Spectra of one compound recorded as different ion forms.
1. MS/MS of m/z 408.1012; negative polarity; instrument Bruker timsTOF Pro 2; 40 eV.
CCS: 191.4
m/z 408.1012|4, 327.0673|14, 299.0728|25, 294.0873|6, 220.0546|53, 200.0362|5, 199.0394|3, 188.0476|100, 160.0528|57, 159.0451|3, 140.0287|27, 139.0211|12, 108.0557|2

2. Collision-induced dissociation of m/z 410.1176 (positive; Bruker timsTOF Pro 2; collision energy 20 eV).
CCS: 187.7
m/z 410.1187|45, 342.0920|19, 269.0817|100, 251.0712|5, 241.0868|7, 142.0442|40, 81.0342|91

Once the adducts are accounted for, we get 409.1085 from 408.1012 as [M-H]-, 409.1103 from 410.1176 as [M+H]+.
1. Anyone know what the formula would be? C21H19N3O4S
2. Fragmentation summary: from the [M-H]- precursor, 220.0546 C10H10N3OS-; 160.0528 C8H6N3O-; 159.0451 C10H7O2-; 140.0287 C5H6N3S-
3. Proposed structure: Oc1ccc2c(CSc3nnc(C4CC4)n3Cc3ccco3)cc(=O)oc2c1C
